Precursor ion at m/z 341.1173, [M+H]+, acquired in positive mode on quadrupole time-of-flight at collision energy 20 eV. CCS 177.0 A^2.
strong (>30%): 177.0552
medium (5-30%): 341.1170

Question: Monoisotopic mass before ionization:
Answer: 340.1093
Question: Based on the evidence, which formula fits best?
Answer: C15H20N2O5S
Question: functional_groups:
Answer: amide; sulfonamide; benzene ring; piperazine
Question: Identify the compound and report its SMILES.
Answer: CS(=O)(=O)N1CCN(C(=O)c2ccc3c(c2)OCCCO3)CC1
Question: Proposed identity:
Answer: 1-(3,4-dihydro-2H-1,5-benzodioxepine-7-carbonyl)-4-methanesulfonylpiperazine
